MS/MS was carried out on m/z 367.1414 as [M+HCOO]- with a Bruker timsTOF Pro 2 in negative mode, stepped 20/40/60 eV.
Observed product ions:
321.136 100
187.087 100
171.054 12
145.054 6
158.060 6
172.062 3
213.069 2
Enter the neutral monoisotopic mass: 322.1430
Give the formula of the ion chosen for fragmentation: C19H19N4O4-
Peak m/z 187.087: C11H11N2O-
Neutral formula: C18H18N4O2
Count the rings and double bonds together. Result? 12
Groups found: methoxy, urea, benzene ring, pyridine
In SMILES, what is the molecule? N(Cc1cc(OC)nc2ccccc12)C(=O)NCc1cccnc1
Title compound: 3-[(2-methoxyquinolin-4-yl)methyl]-1-[(pyridin-3-yl)methyl]urea
